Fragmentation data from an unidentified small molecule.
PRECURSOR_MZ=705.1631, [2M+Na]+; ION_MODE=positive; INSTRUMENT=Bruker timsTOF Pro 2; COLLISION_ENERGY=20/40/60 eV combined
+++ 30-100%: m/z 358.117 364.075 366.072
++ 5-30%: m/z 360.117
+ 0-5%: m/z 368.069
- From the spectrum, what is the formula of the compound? C16H20ClNO3S
- Proper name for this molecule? N-(5-chloro-2,3-dihydro-1H-inden-1-yl)-2-(cyclopentanesulfonyl)acetamide
- Suggested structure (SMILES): c1c(Cl)ccc2c1CCC2NC(=O)CS(=O)(=O)C1CCCC1
